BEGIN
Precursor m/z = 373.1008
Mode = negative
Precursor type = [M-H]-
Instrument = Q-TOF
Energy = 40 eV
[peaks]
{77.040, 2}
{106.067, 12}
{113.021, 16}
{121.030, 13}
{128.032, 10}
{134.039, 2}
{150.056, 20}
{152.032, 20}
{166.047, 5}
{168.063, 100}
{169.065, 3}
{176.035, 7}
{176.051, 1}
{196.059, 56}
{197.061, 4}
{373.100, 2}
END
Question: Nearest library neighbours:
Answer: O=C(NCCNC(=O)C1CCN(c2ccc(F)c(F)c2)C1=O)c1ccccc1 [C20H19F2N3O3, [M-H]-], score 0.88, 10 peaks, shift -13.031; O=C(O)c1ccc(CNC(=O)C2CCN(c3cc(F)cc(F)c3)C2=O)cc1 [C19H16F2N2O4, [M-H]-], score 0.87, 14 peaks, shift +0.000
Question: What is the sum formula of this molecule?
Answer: C19H16F2N2O4
Question: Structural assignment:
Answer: c1cc(CNC(=O)C2CCN(c3ccc(F)c(F)c3)C2=O)ccc1C(=O)O
